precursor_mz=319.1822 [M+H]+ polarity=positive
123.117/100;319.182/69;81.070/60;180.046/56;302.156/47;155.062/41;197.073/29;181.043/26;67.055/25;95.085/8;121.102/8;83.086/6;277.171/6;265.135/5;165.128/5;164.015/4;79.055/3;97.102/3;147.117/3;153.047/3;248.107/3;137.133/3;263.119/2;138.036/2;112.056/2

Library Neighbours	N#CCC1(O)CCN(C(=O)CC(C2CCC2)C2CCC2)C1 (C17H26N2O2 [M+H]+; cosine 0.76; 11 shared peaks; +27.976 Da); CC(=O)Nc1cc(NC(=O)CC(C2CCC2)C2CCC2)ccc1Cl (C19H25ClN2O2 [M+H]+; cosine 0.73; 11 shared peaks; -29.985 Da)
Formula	C18H23FN2O2
Fragments	180.046 C9H7FNO2+, 123.117 C9H15+, 81.070 C6H9+
Smiles	NC(=O)c1cc(NC(=O)CC(C2CCC2)C2CCC2)ccc1F
Instrument	Bruker timsTOF Pro 2
Collision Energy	20 eV
Ccs	182.4
